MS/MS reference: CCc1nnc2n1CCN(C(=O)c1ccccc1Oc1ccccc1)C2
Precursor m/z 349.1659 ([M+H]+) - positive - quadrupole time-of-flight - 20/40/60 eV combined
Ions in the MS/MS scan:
77.039 3
115.055 9
141.070 13
168.057 3
169.064 2
197.060 100
349.167 64
CCS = 177.6
